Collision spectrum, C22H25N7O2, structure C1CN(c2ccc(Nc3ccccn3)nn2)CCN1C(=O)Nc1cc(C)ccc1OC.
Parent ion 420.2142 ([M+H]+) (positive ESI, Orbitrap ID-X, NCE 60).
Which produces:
283.1305 (23), 257.1510 (72), 255.0988 (16), 214.1088 (54), 212.0930 (10), 188.0929 (9), 185.0818 (9), 173.0821 (12), 171.0663 (100), 158.0710 (8), 156.0553 (25), 96.0440 (15), 95.0600 (10), 70.0648 (17), 70.0284 (9), 44.0493 (9)
